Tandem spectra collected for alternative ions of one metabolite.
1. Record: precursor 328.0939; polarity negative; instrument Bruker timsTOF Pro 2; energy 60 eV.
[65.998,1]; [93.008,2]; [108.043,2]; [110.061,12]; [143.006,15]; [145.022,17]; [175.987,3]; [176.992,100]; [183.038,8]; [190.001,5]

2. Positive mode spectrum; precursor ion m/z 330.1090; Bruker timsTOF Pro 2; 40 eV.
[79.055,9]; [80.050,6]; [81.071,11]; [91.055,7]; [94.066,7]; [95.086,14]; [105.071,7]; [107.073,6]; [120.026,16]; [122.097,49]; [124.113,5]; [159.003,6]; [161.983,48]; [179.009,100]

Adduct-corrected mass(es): 329.1012 from 328.0939 as [M-H]-, 329.1017 from 330.1090 as [M+H]+.
State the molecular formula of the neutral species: C14H17F2N3O2S. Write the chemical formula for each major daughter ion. from the [M-H]- precursor, 145.022 C5H3F2N2O-; 143.006 C5HF2N2O-; 110.061 C6H8NO-. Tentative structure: C1(C#N)(CCCSc2nc(O)cc(C(F)F)n2)CCOCC1.
